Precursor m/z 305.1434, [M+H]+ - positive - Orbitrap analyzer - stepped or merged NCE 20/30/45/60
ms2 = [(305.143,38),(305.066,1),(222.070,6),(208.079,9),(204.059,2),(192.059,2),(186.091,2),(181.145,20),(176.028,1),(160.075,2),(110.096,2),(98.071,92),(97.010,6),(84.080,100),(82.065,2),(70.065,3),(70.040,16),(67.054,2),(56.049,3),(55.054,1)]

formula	C15H20N4OS
name	1-[2-(4-ETHYL-4H-1,2,4-TRIAZOL-3-YL)PIPERIDIN-1-YL]-2-(THIOPHEN-3-YL)ETHAN-1-ONE
smiles	n1cn(CC)c(C2CCCCN2C(=O)Cc2ccsc2)n1
